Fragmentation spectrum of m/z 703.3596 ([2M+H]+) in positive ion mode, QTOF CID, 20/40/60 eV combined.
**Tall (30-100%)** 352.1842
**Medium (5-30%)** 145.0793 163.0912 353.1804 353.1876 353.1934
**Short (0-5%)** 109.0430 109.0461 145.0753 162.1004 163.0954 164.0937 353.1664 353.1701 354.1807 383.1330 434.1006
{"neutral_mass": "351.1747", "formula": "C21H22FN3O", "smiles": "CC(NC(=O)C1(c2ccccc2F)CCCC1)c1nc2ccccc2[nH]1"}
